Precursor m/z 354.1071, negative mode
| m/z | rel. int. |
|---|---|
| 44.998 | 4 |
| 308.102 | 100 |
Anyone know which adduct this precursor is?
[M+HCOO]-
What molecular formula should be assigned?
C15H14F3N3O
Which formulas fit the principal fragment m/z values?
308.102 C15H13F3N3O-
Assigned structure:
c1cccc(CNC(=O)CNc2ccc(C(F)(F)F)cn2)c1
Instrument:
Orbitrap ID-X
Which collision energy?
15% (normalized)
